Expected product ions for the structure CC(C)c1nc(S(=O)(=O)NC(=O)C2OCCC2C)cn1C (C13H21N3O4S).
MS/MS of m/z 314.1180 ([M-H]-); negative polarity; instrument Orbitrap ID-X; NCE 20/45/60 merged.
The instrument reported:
314.118	100
202.065	18
187.054	11
123.092	11
109.040	3
107.061	2
96.032	5
63.962	7
41.998	15
